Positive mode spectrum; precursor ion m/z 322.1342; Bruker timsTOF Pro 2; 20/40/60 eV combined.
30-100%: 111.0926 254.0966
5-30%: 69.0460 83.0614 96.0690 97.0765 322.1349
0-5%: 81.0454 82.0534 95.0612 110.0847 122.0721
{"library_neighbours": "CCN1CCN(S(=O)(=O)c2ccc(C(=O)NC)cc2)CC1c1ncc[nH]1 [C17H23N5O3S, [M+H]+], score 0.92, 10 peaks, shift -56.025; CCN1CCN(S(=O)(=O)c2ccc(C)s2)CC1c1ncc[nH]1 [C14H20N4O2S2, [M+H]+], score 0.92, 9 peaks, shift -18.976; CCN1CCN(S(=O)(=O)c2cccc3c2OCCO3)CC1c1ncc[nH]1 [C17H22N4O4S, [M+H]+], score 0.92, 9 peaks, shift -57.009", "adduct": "[M+H]+", "formula": "C14H19N5O2S", "precursor_ion": "C14H20N5O2S+", "groups": "tertiary amine; sulfonamide; pyridine; piperazine; imidazole", "smiles": "c1cnc(C2CN(S(=O)(=O)c3cccnc3)CCN2CC)[nH]1"}
